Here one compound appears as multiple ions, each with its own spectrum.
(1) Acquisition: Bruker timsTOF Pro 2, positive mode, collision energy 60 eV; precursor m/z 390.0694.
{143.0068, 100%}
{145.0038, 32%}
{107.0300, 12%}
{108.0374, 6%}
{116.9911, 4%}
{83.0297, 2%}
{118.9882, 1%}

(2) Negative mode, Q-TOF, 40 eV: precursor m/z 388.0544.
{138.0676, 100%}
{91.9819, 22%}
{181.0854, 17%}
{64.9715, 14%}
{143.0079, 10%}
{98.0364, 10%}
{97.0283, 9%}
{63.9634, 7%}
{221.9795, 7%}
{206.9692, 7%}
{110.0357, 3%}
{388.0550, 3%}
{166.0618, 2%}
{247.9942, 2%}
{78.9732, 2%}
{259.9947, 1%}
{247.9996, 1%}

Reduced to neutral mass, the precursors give 389.0621 from 390.0694 as [M+H]+; 389.0617 from 388.0544 as [M-H]-.
1. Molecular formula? C15H17ClFN3O4S
2. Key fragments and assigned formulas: from the [M+H]+ precursor, 108.0374 C7H5F+; 107.0300 C7H4F+
3. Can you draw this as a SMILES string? Cc1noc(C2CCC(CNS(=O)(=O)Cc3ccc(F)c(Cl)c3)O2)n1
